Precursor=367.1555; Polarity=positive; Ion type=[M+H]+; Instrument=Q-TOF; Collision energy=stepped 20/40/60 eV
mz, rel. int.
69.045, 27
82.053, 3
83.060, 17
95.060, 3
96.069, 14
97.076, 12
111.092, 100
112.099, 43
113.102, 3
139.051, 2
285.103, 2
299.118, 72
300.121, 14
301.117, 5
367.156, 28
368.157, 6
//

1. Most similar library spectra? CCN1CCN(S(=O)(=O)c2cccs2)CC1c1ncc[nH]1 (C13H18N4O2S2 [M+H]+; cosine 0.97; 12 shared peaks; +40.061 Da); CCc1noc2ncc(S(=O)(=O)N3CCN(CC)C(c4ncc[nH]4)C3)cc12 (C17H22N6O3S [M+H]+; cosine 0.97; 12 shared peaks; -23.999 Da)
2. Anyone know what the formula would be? C15H22N6O3S
3. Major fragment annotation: 299.118 C12H19N4O3S+, 111.092 C6H11N2+, 96.069 C5H8N2+, 83.060 C4H7N2+, 69.045 C3H5N2+
4. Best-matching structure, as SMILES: CCN1CCN(S(=O)(=O)c2cc(C(N)=O)n(C)c2)CC1c1ncc[nH]1
